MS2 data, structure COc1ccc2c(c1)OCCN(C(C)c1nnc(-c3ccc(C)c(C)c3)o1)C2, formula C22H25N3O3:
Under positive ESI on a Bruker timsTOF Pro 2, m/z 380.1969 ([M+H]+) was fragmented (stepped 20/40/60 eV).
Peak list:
LARGE, over 30%: 206.118 | MEDIUM, 5 to 30%: 70.065 105.070 135.081 137.060 163.076 165.091 | SMALL, up to 5%: 121.065 133.065
Ion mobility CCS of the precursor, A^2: 195.2
